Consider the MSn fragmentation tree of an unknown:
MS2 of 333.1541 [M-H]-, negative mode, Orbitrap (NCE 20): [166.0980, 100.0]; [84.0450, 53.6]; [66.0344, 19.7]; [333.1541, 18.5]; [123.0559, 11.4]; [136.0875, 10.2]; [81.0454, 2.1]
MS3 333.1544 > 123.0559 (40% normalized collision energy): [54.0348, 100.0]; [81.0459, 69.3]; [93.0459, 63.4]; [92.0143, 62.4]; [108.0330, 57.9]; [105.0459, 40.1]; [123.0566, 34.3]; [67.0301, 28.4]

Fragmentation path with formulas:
C14H20F3N4O2- -(C8H13F3N2O)-> C6H7N2O-
What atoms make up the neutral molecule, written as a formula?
C14H21F3N4O2
Give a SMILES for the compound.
C1C(c2ccnn2C)OCCN1C(=O)NC(C(C)C)C(F)(F)F
What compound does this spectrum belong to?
2-(1-methyl-1H-pyrazol-5-yl)-N-[(2S)-1,1,1-trifluoro-3-methylbutan-2-yl]morpholine-4-carboxamide
